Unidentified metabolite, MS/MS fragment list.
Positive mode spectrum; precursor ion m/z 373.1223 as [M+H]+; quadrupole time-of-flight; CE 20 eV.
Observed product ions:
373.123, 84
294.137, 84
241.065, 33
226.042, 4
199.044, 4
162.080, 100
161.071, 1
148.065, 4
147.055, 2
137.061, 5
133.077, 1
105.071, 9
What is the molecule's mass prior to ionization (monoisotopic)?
372.1144
Suggest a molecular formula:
C19H20N2O4S
Degree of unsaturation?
11
What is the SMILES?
c1ccc(CCc2nc(Cc3ccc(S(C)(=O)=O)c(OC)c3)no2)cc1
